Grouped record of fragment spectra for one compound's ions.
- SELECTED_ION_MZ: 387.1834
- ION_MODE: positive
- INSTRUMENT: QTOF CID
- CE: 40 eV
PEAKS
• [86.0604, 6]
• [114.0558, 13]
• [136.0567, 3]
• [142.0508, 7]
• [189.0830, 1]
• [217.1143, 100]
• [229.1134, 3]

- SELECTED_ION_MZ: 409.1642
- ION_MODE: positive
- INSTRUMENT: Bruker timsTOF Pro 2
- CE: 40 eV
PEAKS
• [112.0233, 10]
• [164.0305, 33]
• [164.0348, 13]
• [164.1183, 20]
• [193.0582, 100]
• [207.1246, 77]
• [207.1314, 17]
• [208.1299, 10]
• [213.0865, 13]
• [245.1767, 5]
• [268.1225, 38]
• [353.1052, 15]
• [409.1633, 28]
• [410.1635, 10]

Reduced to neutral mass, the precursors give 386.1761 from 387.1834 as [M+H]+, 386.1750 from 409.1642 as [M+Na]+.
MolecularFormula:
C20H23FN4O3
Peak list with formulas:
from the [M+Na]+ precursor, 268.1225 C14H16FN3Na+, 207.1246 C10H15N4O+, 193.0582 C7H10N2NaO3+, 164.1183 C9H14N3+, 164.0305 C6H7NNaO3+
Annotated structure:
CC1(C)CN(C(=O)CN2CCOCC2=O)C1c1nccn1-c1ccc(F)cc1
